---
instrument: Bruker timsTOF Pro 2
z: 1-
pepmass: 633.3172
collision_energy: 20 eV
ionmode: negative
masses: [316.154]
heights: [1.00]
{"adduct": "[2M-H]-", "formula": "C18H23NO4", "precursor_ion": "C36H45N2O8-"}
